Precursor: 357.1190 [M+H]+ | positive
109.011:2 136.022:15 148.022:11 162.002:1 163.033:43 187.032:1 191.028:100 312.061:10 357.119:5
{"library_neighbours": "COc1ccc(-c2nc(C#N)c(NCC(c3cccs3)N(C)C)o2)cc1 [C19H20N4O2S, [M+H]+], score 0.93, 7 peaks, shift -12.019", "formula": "C18H17FN4OS", "precursor_ion": "C18H18FN4OS+", "fragments": "312.061 C16H11FN3OS+", "neutral_losses": "C2H7N (dimethylamine or ethylamine) to 312.061", "smiles": "CN(C)C(CNc1oc(-c2ccccc2F)nc1C#N)c1cccs1", "instrument": "Bruker timsTOF Pro 2", "collision_energy": "20 eV", "ccs": "185.4"}
